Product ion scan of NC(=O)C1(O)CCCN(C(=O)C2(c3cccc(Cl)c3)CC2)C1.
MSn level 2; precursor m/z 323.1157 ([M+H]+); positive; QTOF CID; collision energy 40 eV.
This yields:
84.0812 2% (C5H10N+)
115.0547 56% (C9H7+)
116.0624 64% (C9H8+)
151.0315 100% (C9H8Cl+)
